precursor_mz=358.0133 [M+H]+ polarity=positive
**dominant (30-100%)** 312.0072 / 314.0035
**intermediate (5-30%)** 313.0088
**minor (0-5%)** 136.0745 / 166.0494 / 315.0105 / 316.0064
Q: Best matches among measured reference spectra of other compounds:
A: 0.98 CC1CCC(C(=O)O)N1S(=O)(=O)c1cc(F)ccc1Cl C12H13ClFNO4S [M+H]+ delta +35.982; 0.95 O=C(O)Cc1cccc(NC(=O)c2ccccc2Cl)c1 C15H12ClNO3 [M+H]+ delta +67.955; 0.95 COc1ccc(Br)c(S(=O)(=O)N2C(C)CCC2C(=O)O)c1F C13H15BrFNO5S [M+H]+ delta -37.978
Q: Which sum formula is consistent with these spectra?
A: C12H11ClF3NO4S
Q: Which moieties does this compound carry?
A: carboxylic acid; sulfonamide; benzene ring; pyrrolidine; trifluoromethyl; aryl chloride
Q: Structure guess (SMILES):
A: O=C(O)C1CCCN1S(=O)(=O)c1cc(Cl)ccc1C(F)(F)F
Q: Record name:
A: 1-[5-chloro-2-(trifluoromethyl)benzenesulfonyl]pyrrolidine-2-carboxylic acid
Q: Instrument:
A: Bruker timsTOF Pro 2
Q: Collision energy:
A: 20 eV
Q: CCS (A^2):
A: 175.5
